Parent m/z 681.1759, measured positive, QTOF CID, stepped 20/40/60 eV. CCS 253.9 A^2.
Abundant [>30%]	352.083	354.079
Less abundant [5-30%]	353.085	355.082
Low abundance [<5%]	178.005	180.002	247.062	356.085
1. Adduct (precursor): [2M+Na]+
2. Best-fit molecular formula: C17H16ClN3O2
3. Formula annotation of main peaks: 178.005 C9H5ClNO+
4. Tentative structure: c12cc(Cl)ccc1[nH]c(C(=O)N1CCCC1c1cc(C)on1)c2
